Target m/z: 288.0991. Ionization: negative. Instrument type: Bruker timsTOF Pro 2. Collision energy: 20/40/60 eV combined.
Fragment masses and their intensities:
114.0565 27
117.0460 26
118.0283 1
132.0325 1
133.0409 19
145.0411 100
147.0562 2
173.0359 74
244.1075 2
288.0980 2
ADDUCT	[M-H]-
NEUTRAL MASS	289.1063
PRECURSOR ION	C14H14N3O4-
FRAGMENTS	173.0359 C9H5N2O2-, 145.0411 C8H5N2O-, 133.0409 C7H5N2O-, 117.0460 C7H5N2-, 114.0565 C5H8NO2-
FORMULA	C14H15N3O4
RDBE	9
GROUPS	carboxylic acid; amide; benzene ring; imidazole
SMILES	O=C(O)CN(C(=O)Cn1c(=O)[nH]c2ccccc21)C1CC1
